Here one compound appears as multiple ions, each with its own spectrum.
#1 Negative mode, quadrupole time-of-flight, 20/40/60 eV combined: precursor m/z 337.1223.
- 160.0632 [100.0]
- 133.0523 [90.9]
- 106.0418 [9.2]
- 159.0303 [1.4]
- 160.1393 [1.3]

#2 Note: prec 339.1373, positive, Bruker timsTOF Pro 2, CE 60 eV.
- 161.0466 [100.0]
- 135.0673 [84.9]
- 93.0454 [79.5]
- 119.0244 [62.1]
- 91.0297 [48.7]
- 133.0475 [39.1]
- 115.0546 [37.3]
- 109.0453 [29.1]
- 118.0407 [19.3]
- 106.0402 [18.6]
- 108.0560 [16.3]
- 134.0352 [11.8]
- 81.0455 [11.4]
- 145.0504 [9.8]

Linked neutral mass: 338.1296 from 337.1223 as [M-H]-, 338.1300 from 339.1373 as [M+H]+
Question: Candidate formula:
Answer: C17H15FN6O
Question: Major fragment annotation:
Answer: from the [M-H]- precursor, 160.0632 C7H6N5-
Question: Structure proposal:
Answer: O=C(Nc1cccnc1-n1cncn1)NC1CC1c1ccc(F)cc1
